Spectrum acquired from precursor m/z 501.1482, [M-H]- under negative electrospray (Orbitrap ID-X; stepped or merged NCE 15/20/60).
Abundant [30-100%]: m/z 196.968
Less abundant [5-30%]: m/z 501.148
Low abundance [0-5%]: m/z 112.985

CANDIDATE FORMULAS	C17H31N2O13P (-1.8 ppm), C22H28ClF5O5 (+1.9 ppm), C25H28Cl2N4O3 (+3.2 ppm), C20H27FN4O8S (+4.2 ppm), C14H32ClN10O2PS2 (-4.5 ppm); 235 CHNOPSFCl formulas within 5 ppm
FORMULA	C25H28Cl2N4O3
GROUPS	amide; tertiary amine; nitrile; benzene ring; pyridine; morpholine; aryl chloride
SMILES	CCCC(NC(=O)C(C#N)=Cc1nc(Cl)ccc1Cl)c1ccc(OCCN2CCOCC2)cc1
